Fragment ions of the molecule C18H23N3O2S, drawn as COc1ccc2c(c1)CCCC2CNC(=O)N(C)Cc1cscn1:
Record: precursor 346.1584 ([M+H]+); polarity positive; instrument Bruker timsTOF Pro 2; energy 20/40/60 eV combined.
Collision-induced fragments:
<mz>70.9954 98.0067 129.0490 131.0455 175.1124</mz>
<intensity>8 84 100 6 3</intensity>
<ann>"" "C4H4NS+" "C5H9N2S+" "" "C12H15O+"</ann>
